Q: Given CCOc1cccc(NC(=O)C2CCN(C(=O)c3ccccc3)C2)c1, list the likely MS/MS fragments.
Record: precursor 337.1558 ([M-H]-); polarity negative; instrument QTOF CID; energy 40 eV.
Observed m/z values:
67.019   0.05 "C4H3O-" | 77.042   0.06 "C6H5-" | 107.038   0.55 "C6H5NO-" | 120.046   0.17 "C7H6NO-" | 133.065   0.13 "C9H9O-" | 134.025   1.00 "C7H4NO2-" | 136.077   0.67 "C8H10NO-" | 160.077   0.47 "C10H10NO-"
174.091   0.05 "C11H12NO-" | 188.071   0.13 "C11H10NO2-" | 203.082   0.09 "C11H11N2O2-" | 307.107   0.02 "C18H15N2O3-"
Collision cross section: 191.6
